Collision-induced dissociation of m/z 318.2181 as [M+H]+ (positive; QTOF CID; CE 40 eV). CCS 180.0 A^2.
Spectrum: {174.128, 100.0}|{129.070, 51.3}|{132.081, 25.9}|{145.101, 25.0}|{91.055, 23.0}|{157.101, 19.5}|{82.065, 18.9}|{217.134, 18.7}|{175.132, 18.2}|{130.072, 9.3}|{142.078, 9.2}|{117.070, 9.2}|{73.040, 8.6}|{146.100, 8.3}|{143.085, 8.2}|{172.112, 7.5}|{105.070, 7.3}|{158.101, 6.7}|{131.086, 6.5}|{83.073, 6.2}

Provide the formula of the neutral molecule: C18H27N3O2. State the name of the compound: 4-(aminomethyl)-N-[(oxolan-2-yl)methyl]-4-phenylpiperidine-1-carboxamide. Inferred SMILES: NCC1(c2ccccc2)CCN(C(=O)NCC2CCCO2)CC1.
